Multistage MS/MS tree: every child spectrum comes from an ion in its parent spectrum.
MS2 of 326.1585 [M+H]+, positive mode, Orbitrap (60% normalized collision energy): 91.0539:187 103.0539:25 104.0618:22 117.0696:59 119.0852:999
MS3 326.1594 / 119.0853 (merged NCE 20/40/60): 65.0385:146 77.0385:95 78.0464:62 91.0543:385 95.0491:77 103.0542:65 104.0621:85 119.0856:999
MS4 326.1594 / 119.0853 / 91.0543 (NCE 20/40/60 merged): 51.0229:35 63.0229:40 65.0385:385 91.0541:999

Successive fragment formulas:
C15H19F3N5+, minus C6H8F3N5 gives C9H11+, minus C2H4 gives C7H7+
Elemental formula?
C15H18F3N5
Proposed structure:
Cc1cccc(C)c1Cn1nnc(C2(C(F)(F)F)CCCN2)n1
